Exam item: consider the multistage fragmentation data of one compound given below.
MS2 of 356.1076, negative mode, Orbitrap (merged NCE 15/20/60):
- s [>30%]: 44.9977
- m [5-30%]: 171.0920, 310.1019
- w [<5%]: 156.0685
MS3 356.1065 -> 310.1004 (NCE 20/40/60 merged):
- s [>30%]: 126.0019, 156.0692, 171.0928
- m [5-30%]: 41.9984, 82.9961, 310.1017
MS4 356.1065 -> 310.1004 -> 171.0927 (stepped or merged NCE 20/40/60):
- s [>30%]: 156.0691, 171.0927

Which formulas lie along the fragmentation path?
C18H18N3O3S- -(CH2O2)-> C17H16N3OS- -(C6H5NOS)-> C11H11N2-
ADDUCT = [M+HCOO]-
FORMULA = C17H17N3OS
SMILES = Cn1nccc1-c1ccc(CCNC(=O)c2ccsc2)cc1
